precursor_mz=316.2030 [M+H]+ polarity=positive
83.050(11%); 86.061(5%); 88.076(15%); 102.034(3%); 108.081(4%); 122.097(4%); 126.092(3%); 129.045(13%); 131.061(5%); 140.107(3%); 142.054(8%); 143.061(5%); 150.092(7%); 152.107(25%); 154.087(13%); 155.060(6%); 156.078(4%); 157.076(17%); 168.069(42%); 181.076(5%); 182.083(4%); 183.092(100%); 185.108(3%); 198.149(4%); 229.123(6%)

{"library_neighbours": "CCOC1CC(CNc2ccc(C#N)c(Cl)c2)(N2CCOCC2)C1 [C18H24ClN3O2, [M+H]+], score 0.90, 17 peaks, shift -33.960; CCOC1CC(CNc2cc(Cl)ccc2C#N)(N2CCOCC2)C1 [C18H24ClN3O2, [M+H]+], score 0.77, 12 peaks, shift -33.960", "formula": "C18H25N3O2", "precursor_ion": "C18H26N3O2+", "fragments": "183.092 C12H11N2+, 168.069 C11H8N2+, 157.076 C10H9N2+, 154.087 C8H12NO2+, 152.107 C9H14NO+, 129.045 C8H5N2+, 88.076 C4H10NO+, 83.050 C5H7O+", "rdbe": "8", "smiles": "CCOC1CC(CNc2ccc(C#N)cc2)(N2CCOCC2)C1", "name": "4-({[3-ethoxy-1-(morpholin-4-yl)cyclobutyl]methyl}amino)benzonitrile", "instrument": "Bruker timsTOF Pro 2", "collision_energy": "40 eV", "ccs": "183.3"}
